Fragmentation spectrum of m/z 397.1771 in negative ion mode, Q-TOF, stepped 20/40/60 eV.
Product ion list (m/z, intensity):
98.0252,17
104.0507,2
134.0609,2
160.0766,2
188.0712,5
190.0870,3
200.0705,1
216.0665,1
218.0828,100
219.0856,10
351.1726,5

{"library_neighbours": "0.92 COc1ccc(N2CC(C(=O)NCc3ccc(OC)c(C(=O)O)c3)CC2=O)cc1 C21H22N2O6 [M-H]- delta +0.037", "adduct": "[M+HCOO]-", "formula": "C21H24N2O3", "groups": "amide; lactam; alcohol; benzene ring", "smiles": "CCc1ccccc1N1CC(C(=O)NCc2cccc(CO)c2)CC1=O"}
